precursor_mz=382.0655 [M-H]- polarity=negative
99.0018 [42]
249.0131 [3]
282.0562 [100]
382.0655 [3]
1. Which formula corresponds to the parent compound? C19H14FN3O3S
2. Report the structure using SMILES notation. O=C(Nc1nccs1)C(c1cc(F)ccc1O)N1Cc2ccccc2C1=O
3. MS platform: Orbitrap ID-X
4. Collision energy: NCE 20%
